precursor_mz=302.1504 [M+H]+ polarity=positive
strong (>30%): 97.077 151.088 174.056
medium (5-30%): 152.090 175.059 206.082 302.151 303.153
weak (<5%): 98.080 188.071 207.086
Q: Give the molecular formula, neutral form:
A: C16H19N3O3
Q: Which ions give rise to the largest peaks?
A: 174.056 C10H8NO2+; 151.088 C8H11N2O+; 97.077 C5H9N2+
Q: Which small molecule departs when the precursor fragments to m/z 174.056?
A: C6H12N2O
Q: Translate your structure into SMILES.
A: COC(=O)c1cccc(NC(=O)CCn2nc(C)cc2C)c1
Q: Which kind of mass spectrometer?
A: Bruker timsTOF Pro 2
Q: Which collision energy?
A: 20 eV
Q: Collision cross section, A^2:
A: 176.6
